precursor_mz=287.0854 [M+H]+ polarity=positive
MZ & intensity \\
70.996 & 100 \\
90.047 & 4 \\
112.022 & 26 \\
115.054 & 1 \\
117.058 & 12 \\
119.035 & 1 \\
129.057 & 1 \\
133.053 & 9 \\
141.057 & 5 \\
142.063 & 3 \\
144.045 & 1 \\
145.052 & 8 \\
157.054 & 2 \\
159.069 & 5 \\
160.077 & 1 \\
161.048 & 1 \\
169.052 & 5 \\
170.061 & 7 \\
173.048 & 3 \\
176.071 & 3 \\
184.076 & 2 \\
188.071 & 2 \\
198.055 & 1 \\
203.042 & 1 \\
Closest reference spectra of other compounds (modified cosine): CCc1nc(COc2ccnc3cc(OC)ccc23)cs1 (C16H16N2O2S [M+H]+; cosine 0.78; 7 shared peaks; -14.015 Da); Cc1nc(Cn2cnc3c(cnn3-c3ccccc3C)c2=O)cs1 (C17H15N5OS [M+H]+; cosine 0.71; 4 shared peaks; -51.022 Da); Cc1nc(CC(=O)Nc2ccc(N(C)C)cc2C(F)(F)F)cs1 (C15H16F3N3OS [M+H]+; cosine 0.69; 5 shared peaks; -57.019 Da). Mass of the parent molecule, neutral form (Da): 286.0776. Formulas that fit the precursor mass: C15H14N2O2S (+1.8 ppm), C14H19ClO2S (-4.6 ppm), C7H13ClF2N6O2 (+8.6 ppm), C15H11FN2O3 (+9.6 ppm); 43 CHNOPSFCl formulas within 10 ppm. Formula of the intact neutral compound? C15H14N2O2S. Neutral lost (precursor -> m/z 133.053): C7H8NOS. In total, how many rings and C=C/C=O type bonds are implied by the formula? 10. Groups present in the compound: methoxy, benzene ring, pyridine, thiazole. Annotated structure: COc1ccc2c(OCc3csc(C)n3)ccnc2c1. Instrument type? Bruker timsTOF Pro 2. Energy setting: 60 eV. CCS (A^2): 165.9.
